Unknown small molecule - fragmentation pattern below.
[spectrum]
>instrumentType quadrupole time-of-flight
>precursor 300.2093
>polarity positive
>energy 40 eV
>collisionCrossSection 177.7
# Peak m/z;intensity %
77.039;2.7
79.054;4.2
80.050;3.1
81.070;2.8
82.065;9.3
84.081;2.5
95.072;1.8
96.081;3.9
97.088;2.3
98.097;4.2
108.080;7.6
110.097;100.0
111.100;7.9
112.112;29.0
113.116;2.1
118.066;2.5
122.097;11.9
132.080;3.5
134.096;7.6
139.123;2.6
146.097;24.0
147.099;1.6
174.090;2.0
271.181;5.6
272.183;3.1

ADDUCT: [M+H]+
NEUTRAL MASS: 299.1998
PRECURSOR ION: C18H26N3O+
FRAGMENTS: 146.097 C10H12N+; 122.097 C8H12N+; 112.112 C7H14N+; 110.097 C7H12N+; 82.065 C5H8N+
FORMULA: C18H25N3O
RDBE: 8
GROUPS: amide; secondary amine; benzene ring; pyrrolidine
SMILES: CC1Cc2ccccc2N1C(=O)CNC1(C2CCNC2)CC1
